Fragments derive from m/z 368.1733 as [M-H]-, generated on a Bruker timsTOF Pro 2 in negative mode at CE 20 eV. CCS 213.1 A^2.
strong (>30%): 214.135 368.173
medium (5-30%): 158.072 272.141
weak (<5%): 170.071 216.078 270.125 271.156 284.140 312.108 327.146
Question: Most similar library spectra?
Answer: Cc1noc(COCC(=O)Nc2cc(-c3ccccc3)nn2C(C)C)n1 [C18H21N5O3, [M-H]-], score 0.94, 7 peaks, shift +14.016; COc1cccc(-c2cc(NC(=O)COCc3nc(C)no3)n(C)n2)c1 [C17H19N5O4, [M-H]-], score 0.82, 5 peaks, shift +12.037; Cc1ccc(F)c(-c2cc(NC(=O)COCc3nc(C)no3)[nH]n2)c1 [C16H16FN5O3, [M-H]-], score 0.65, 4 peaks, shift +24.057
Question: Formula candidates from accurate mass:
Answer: C19H23N5O3 (+1.3 ppm), C10H28N9O2PS (-5.0 ppm), C16H33Cl2N3S (+9.1 ppm), C15H27N7S2 (+9.9 ppm); 52 CHNOPSFCl formulas within 10 ppm
Question: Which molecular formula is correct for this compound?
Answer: C19H23N5O3
Question: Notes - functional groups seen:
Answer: amide, benzene ring, pyrazole
Question: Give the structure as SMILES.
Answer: Cc1noc(COCC(=O)Nc2cc(-c3ccccc3)nn2C(C)(C)C)n1
Question: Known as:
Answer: N-(1-tert-butyl-3-phenyl-1H-pyrazol-5-yl)-2-[(3-methyl-1,2,4-oxadiazol-5-yl)methoxy]acetamide
